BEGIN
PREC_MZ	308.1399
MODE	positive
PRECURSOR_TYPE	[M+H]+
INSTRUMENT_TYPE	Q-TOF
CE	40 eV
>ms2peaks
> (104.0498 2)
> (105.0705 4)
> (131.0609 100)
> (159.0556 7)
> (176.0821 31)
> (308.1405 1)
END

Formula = C18H17N3O2
Smiles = Cc1ccc2c(c1)C(NC(=O)Cc1c[nH]c3ncccc13)CO2
